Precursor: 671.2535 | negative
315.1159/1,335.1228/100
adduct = [2M-H]-
formula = C14H19F3N2O4
precursor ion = C28H37F6N4O8-
smiles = O=C(O)C1CCC(NC(=O)C2CC(=O)N(CC(F)(F)F)C2)CC1
instrument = Bruker timsTOF Pro 2
collision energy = 40 eV
ccs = 254.5
